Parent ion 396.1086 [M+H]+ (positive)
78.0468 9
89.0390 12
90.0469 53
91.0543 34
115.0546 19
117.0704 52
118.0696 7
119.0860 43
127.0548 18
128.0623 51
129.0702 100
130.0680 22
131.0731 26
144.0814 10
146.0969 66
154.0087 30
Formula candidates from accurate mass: C19H19F2NO4S (+2.6 ppm), C16H23F2NO4S2 (-5.9 ppm), C10H21Cl2F2N7O3 (-9.6 ppm); 165 CHNOPSFCl formulas within 10 ppm. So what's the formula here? C19H19F2NO4S. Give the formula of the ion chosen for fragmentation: C19H20F2NO4S+. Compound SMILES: c1cc(S(=O)(=O)C(F)F)ccc1CC(=O)N1CCc2ccccc2C1CO. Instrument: Bruker timsTOF Pro 2. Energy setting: 60 eV. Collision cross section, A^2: 193.8.
